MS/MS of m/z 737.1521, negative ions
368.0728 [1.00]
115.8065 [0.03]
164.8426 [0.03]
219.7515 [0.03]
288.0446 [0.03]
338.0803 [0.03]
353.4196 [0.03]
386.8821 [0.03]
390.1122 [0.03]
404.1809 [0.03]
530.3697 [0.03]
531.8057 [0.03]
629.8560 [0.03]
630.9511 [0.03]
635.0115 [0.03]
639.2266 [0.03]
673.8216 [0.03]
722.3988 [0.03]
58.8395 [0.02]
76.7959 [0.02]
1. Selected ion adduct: [2M-H]-
2. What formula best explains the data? C15H16FN3O5S
3. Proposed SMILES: O=C(O)c1ccc(NS(=O)(=O)c2cnn(C3CCOCC3)c2)cc1F
4. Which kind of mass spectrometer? Bruker timsTOF Pro 2
5. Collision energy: 40 eV
6. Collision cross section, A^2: 243.8
